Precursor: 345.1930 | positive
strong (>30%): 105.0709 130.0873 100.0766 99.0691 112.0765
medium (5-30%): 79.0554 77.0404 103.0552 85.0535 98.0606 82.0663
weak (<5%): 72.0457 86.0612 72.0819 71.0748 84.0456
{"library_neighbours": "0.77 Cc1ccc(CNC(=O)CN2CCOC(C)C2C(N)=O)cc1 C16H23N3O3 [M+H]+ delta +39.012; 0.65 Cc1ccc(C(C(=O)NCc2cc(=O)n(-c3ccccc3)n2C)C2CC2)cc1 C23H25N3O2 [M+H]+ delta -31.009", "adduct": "[M+H]+", "formula": "C18H24N4O3", "fragments": "130.0873 C6H12NO2+, 112.0765 C6H10NO+, 105.0709 C8H9+, 100.0766 C5H10NO+, 79.0554 C6H7+", "smiles": "Cc1cccc(Cn2[nH]ccc2=NC(=O)CN2CCOCC(O)C2)c1", "name": "2-(6-hydroxy-1,4-oxazepan-4-yl)-N-{2-[(3-methylphenyl)methyl]-2,3-dihydro-1H-pyrazol-3-ylidene}acetamide", "instrument": "Bruker timsTOF Pro 2", "collision_energy": "60 eV", "ccs": "177.2"}
